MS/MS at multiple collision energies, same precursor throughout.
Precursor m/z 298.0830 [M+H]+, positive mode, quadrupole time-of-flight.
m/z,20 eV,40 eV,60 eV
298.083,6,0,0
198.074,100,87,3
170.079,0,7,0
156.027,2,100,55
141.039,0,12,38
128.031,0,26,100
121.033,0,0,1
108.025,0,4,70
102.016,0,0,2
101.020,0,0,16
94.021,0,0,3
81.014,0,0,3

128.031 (C6H4F2N+) becomes the base peak at high energy, while 198.074 (C10H10F2NO+) holds that role at low energy.
Formula: C13H13F2N3OS
Smiles: CCCNc1c(F)cc(C(=O)Nc2nccs2)cc1F
